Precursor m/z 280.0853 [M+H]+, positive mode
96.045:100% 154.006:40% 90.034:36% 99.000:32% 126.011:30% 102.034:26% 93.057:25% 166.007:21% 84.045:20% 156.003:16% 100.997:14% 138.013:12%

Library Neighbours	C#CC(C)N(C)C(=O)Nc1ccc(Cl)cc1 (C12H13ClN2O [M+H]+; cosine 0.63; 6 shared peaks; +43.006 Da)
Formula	C13H14ClN3O2
Precursor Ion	C13H15ClN3O2+
Fragments	154.006 C7H5ClNO+; 126.011 C6H5ClN+; 102.034 C7H4N+; 96.045 C5H6NO+; 90.034 C6H4N+
Groups	amide; aniline nitrogen; benzene ring; aryl chloride
Smiles	CNC(=O)c1ccc(NCc2ncc(C)o2)cc1Cl
Instrument	Bruker timsTOF Pro 2
Collision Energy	60 eV
Ccs	165.0
